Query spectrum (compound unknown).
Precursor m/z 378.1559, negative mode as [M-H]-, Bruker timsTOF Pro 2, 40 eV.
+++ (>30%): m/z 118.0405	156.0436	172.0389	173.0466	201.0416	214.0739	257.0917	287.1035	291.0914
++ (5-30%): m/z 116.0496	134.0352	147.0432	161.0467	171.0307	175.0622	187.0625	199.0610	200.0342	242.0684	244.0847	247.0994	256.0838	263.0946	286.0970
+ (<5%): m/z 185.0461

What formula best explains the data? C20H21N5O3
Report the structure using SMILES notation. c1cc(C(=O)NC(Cc2ccccc2)C(=O)N2CCOCC2)cn2cnnc12
